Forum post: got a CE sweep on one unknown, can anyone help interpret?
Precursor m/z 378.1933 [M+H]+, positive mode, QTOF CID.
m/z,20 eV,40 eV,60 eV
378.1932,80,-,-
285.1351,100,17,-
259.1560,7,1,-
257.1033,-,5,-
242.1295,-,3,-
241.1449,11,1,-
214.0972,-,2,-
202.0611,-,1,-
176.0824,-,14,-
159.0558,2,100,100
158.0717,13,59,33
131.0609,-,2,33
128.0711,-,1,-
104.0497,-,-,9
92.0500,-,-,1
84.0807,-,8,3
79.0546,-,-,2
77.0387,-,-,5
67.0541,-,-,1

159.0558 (C9H7N2O+) becomes the base peak at high energy, while 285.1351 (C15H17N4O2+) holds that role at low energy.
Fragments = 285.1351 C15H17N4O2+; 241.1449 C14H17N4+; 176.0824 C9H10N3O+; 159.0558 C9H7N2O+; 158.0717 C9H8N3+; 131.0609 C8H7N2+
Formula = C21H23N5O2
Smiles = Cc1ccn2cc(C(=O)NC3CCN(C(=O)Nc4ccccc4)CC3)nc2c1
